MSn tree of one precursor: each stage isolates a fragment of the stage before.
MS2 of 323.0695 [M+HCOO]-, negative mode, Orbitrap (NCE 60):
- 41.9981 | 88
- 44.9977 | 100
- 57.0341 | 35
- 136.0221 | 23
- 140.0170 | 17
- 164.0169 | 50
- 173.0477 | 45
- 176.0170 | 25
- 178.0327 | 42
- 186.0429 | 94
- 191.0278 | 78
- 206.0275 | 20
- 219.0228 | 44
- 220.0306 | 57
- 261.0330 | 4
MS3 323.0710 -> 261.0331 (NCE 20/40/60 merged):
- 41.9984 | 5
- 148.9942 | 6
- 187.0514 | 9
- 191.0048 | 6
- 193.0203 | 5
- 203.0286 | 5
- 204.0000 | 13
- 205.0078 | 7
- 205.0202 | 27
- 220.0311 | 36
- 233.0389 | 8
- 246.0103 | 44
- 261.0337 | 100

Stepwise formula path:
C14H15N2O5S- -(C2H6O2)-> C12H9N2O3S-
formula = C13H14N2O3S
smiles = c1(C(=O)N2CC(C)(O)C2)ccc2c(c1)NC(=O)CS2
